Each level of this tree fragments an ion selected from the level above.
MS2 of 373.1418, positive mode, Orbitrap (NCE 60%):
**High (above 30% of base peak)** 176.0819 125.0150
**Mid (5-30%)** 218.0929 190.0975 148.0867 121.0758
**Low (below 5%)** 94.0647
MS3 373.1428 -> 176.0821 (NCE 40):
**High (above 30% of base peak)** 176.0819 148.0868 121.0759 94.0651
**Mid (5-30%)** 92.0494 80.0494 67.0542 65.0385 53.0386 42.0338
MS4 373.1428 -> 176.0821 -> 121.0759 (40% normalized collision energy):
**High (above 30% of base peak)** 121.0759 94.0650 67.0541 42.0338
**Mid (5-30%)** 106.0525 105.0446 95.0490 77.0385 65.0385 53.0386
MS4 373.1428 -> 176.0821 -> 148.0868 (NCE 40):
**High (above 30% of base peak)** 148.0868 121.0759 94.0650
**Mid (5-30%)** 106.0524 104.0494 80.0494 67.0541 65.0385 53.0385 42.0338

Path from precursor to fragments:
C19H22ClN4O2+ -(C10H12ClNO)-> C9H10N3O+ -(C2HNO)-> C7H9N2+
C19H22ClN4O2+ -(C10H12ClNO)-> C9H10N3O+ -(CO)-> C8H10N3+
adduct: [M+H]+
formula: C19H21ClN4O2
smiles: c1(CN(C)C(=O)CCc2c(C)nc3cc(=O)[nH]n3c2C)ccc(Cl)cc1
